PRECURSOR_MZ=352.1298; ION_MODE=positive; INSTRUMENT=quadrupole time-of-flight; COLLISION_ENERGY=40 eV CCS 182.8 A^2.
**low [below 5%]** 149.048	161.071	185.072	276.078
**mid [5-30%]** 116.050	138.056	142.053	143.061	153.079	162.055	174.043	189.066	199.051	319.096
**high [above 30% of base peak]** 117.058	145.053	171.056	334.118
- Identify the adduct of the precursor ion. [M+H]+
- What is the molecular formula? C19H17N3O4
- Which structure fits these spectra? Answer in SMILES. c1(-n2ccc(=O)c(C(=O)Nc3ccc(OC)cc3OC)n2)ccccc1
- Common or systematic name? N-(2,4-dimethoxyphenyl)-4-oxo-1-phenyl-1,4-dihydropyridazine-3-carboxamide
